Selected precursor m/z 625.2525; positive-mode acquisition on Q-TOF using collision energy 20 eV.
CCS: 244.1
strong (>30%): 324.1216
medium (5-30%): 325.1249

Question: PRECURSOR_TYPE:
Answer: [2M+Na]+
Question: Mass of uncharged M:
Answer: 301.1314
Question: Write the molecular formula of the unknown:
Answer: C17H19NO4
Question: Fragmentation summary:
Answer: 324.1216 C17H19NNaO4+
